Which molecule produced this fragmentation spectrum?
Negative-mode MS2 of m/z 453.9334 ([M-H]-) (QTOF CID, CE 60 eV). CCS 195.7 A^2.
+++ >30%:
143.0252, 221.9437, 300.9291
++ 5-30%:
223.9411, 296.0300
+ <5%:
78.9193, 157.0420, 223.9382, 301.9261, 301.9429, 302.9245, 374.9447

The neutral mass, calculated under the [M-H]- assumption, is 453.9334 + 1.0073 = 454.9407 Da.
Allowing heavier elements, C16H11BrFN3O3S2 fits at -0.5 ppm (RDBE 12).
Fragment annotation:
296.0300 C15H7FN3OS-, loss of CH3BrO2S
78.9193 Br-, loss of C16H10FN3O3S2; bromide
Fragment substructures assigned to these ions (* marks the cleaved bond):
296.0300 *c1ccc(C(=O)Nc2nc(-c3ccc(F)cc3)ns2)cc1*
Answer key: 3-bromo-N-[3-(4-fluorophenyl)-1,2,4-thiadiazol-5-yl]-4-methanesulfonylbenzamide (C16H11BrFN3O3S2); SMILES CS(=O)(=O)c1ccc(C(=O)Nc2nc(-c3ccc(F)cc3)ns2)cc1Br
